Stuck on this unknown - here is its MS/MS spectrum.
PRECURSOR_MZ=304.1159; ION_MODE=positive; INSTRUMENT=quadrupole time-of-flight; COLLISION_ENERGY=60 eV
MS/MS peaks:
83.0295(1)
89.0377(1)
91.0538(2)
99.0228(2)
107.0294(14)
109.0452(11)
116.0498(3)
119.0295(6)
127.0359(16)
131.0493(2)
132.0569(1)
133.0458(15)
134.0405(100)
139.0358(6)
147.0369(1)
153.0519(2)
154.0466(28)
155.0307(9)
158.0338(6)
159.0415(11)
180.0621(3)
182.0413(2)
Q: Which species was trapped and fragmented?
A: [M+H]+
Q: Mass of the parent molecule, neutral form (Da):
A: 303.1082
Q: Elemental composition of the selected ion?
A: C14H17F3NO3+
Q: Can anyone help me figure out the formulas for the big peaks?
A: 159.0415 C8H6F3+; 155.0307 C8H5F2O+; 127.0359 C7H5F2+; 109.0452 C7H6F+; 107.0294 C7H4F+
Q: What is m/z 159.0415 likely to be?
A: C8H6F3+
Q: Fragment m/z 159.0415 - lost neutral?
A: C6H11NO3
Q: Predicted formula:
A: C14H16F3NO3
Q: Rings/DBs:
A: 6
Q: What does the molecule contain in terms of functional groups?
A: amide, alcohol, methoxy, benzene ring, trifluoromethyl
Q: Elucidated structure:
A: COC(C(=O)NC1CC(O)C1)c1ccccc1C(F)(F)F
